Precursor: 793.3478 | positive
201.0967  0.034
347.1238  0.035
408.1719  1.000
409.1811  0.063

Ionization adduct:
[2M+Na]+
Neutral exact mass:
385.1802
Molecular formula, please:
C21H24FN3O3
Identify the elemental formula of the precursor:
C42H48F2N6NaO6+
Which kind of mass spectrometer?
Bruker timsTOF Pro 2
Energy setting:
60 eV
Collision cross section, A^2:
272.9
